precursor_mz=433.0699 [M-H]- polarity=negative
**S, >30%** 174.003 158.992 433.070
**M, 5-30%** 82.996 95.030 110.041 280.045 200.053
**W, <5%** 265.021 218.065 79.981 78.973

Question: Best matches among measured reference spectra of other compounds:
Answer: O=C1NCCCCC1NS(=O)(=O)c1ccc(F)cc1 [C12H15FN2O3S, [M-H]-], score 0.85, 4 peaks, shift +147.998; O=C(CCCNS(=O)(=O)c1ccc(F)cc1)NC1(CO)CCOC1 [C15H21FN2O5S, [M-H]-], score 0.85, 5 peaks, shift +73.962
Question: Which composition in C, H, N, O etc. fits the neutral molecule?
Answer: C20H19FN2O4S2
Question: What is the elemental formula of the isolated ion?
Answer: C20H18FN2O4S2-
Question: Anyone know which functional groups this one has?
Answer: amide; methoxy; aniline nitrogen; sulfonamide; benzene ring; thiophene; aryl fluoride
Question: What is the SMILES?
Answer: COc1ccccc1N(CC(=O)NCc1cccs1)S(=O)(=O)c1ccc(F)cc1
Question: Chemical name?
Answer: 2-[N-(2-methoxyphenyl)-4-fluorobenzenesulfonamido]-N-[(thiophen-2-yl)methyl]acetamide
Question: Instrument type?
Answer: Bruker timsTOF Pro 2
Question: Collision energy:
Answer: 20/40/60 eV combined
Question: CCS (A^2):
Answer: 195.1
